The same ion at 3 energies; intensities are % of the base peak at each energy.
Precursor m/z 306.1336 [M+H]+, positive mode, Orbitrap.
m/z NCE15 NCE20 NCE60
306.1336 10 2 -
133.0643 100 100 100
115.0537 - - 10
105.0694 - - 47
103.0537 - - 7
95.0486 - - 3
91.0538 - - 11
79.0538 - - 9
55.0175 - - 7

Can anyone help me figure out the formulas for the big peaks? 133.0643 C9H9O+, 115.0537 C9H7+, 105.0694 C8H9+, 91.0538 C7H7+. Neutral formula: C16H19NO5. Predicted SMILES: O=C(O)CC1COCCN1C(=O)C1OCCc2ccccc21.
